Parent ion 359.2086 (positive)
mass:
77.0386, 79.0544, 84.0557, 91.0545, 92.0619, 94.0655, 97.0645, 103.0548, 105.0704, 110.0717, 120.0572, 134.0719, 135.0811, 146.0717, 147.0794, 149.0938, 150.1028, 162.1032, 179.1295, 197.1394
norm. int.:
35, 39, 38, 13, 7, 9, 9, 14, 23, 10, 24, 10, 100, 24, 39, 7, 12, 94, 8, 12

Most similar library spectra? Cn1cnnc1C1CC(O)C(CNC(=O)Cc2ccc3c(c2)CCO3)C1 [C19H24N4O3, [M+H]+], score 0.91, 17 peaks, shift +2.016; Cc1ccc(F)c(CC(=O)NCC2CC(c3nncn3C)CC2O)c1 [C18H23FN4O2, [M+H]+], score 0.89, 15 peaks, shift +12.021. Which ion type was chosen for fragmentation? [M+H]+. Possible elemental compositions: C12H32ClN6O2P (+0.1 ppm), C14H29F3N4OS (-0.3 ppm), C19H26N4O3 (+2.3 ppm), C10H31N8O2PS (-4.2 ppm), C14H27ClN8O (+4.7 ppm); 44 CHNOPSFCl formulas within 10 ppm. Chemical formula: C19H26N4O3. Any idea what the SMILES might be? C1(O)CC(c2nncn2C)CC1CNC(=O)Cc1ccc(C)c(OC)c1. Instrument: Bruker timsTOF Pro 2. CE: 60 eV. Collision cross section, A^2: 190.2.
